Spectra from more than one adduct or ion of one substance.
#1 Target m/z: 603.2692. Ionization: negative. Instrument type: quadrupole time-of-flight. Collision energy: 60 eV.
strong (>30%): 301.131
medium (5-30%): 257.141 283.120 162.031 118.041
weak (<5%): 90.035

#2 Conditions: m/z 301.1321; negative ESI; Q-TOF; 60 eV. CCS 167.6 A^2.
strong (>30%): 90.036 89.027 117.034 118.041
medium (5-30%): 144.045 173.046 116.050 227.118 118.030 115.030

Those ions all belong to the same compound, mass 302.1382 from 603.2692 as [2M-H]-, 302.1394 from 301.1321 as [M-H]-.
{"formula": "C15H18N4O3", "fragments": "from the [M-H]- precursor, 173.046 C8H5N4O-, 118.041 C6H4N3-, 90.036 C6H4N-", "smiles": "O=C(O)CCC1CCCCN1C(=O)c1ccc2[nH]nnc2c1"}
